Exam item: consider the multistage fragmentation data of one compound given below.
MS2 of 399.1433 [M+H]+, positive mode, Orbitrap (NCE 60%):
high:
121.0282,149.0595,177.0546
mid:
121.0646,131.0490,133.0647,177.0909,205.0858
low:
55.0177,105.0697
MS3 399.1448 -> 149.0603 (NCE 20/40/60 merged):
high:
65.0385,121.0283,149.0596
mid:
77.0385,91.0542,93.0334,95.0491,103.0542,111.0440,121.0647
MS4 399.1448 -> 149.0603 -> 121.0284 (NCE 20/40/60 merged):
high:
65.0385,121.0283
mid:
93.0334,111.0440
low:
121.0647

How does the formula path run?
C22H23O7+ -(C13H14O5)-> C9H9O2+ -(C2H4)-> C7H5O2+
Formula: C22H22O7
Smiles: CCOc1ccc(C(=O)CCC(=O)OCC(=O)c2ccc3c(c2)OCCO3)cc1
Name: 2-(2,3-dihydro-1,4-benzodioxin-6-yl)-2-oxoethyl 4-(4-ethoxyphenyl)-4-oxobutanoate
